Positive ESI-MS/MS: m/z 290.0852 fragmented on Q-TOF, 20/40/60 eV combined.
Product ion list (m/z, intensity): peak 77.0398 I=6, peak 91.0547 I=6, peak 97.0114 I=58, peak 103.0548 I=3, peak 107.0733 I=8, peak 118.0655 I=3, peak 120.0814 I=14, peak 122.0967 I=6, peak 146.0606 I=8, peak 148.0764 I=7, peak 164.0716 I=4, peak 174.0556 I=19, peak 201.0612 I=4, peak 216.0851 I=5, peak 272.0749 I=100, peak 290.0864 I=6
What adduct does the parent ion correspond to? [M+H]+
Neutral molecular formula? C15H15NO3S
Structure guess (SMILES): Cc1cc(C)c(C(=O)O)cc1NC(=O)Cc1ccsc1
